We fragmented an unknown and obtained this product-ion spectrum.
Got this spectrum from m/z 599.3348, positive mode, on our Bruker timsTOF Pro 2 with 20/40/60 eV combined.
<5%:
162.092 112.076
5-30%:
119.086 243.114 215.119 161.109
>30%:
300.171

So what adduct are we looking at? [2M+H]+. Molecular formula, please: C17H21N3O2. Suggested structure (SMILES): CCN1CC(c2nc(Cc3cc(C)ccc3C)no2)CC1=O. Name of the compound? 4-{3-[(2,5-dimethylphenyl)methyl]-1,2,4-oxadiazol-5-yl}-1-ethylpyrrolidin-2-one.
